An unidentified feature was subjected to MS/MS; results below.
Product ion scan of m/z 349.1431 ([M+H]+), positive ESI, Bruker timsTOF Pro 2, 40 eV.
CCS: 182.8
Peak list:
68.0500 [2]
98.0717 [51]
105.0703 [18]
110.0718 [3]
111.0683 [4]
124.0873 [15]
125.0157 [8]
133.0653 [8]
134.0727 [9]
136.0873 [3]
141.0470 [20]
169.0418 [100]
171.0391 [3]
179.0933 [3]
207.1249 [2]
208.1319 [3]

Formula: C17H21ClN4O2
Name: 2-(2-chloro-5-methylphenoxy)-1-[3-(3,5-dimethyl-1H-1,2,4-triazol-1-yl)azetidin-1-yl]propan-1-one
Smiles: Cc1ccc(Cl)c(OC(C)C(=O)N2CC(n3nc(C)nc3C)C2)c1
